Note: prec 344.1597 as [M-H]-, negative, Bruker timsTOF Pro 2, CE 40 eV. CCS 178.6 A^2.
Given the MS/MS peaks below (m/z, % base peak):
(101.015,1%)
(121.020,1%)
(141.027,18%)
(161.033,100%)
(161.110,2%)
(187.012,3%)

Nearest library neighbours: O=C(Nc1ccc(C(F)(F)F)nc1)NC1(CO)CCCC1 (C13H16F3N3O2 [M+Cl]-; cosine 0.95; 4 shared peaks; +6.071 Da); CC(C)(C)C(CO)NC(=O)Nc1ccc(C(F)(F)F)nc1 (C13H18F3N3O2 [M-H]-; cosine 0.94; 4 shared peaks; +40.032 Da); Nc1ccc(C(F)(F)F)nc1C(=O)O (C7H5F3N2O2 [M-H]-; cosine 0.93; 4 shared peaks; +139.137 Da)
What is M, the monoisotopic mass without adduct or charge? 345.1664
Which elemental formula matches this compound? C16H22F3N3O2
Major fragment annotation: 161.033 C6H4F3N2-, 141.027 C6H3F2N2-
What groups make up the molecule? alcohol, urea, pyridine, pyrrolidine, trifluoromethyl
Name: 2-(hydroxymethyl)-2-(2-methylpropyl)-N-[6-(trifluoromethyl)pyridin-3-yl]pyrrolidine-1-carboxamide
Putative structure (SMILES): CC(C)CC1(CO)CCCN1C(=O)Nc1ccc(C(F)(F)F)nc1
